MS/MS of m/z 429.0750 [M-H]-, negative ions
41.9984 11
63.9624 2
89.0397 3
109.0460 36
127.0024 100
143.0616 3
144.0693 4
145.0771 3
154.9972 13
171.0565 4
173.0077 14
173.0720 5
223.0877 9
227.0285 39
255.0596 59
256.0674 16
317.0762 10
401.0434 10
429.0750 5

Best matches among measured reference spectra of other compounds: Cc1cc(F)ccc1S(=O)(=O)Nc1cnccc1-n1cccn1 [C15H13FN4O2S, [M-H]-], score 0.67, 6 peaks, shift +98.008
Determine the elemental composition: C21H19FN2O3S2
Formula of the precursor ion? C21H18FN2O3S2-
Major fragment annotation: 256.0674 C14H12N2OS-, 255.0596 C14H11N2OS-, 227.0285 C12H7N2OS-, 173.0077 C7H6FO2S-, 154.9972 C7H4FOS-, 127.0024 C6H4FS-, 109.0460 C7H6F-, 41.9984 CNO-
SMILES: Cc1cc(F)ccc1S(=O)(=O)Nc1ccc2c(c1)N(C(=O)c1cccs1)CCC2
Molecule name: 4-fluoro-2-methyl-N-[1-(thiophene-2-carbonyl)-1,2,3,4-tetrahydroquinolin-7-yl]benzene-1-sulfonamide
MS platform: Orbitrap ID-X, MSn scans merged into one pseudo-MS2
Collision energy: stepped or merged NCE 20/40/60
